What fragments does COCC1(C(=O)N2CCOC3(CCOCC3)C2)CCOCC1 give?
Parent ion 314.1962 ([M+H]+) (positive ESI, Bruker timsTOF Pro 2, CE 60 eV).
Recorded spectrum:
+++ (30-100%): [67.0548	77.0393	79.0549	97.0652]
++ (5-30%): [69.0706	70.0295	81.0707]
+ (0-5%): [170.1174]
